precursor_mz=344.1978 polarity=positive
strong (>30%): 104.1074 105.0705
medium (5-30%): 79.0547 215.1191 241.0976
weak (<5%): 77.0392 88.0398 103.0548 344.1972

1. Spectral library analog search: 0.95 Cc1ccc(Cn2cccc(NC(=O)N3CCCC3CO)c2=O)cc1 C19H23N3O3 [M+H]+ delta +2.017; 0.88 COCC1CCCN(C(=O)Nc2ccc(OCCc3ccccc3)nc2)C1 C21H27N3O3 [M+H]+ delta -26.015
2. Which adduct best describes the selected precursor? [M+H]+
3. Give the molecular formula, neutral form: C19H25N3O3
4. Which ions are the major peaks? 241.0976 C14H13N2O2+, 215.1191 C13H15N2O+, 105.0705 C8H9+, 104.1074 C5H14NO+, 79.0547 C6H7+
5. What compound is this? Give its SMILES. Cc1ccc(Cn2cccc(NC(=O)N(CCO)C(C)C)c2=O)cc1
6. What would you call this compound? 3-(2-hydroxyethyl)-1-{1-[(4-methylphenyl)methyl]-2-oxo-1,2-dihydropyridin-3-yl}-3-(propan-2-yl)urea
7. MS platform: Bruker timsTOF Pro 2
8. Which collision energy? 20/40/60 eV combined
9. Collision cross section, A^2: 187.7
